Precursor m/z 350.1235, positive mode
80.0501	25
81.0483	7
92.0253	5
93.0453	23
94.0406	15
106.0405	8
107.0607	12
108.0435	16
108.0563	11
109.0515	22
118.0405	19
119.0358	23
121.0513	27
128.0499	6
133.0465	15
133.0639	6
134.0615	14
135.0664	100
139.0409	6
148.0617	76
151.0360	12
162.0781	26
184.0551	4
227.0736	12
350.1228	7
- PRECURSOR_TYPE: [M+H]+
- Give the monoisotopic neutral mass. 349.1150
- Formulas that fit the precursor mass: C13H24ClN5S2 (+0.2 ppm), C9H25FN5O2PS2 (-2.6 ppm), C10H25ClFN5OS2 (-3.1 ppm), C16H14F3N5O (+3.4 ppm), C8H18F3N7O3S (+5.2 ppm); 77 CHNOPSFCl formulas within 10 ppm
- So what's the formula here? C16H14F3N5O
- Canonical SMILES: FC(F)(F)c1ccccc1C1CN(c2ncnc3[nH]ncc23)CCO1
- Identity: 4-{1H-pyrazolo[3,4-d]pyrimidin-4-yl}-2-[2-(trifluoromethyl)phenyl]morpholine
- MS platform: Bruker timsTOF Pro 2
- Which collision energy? 60 eV
- CCS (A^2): 176.2
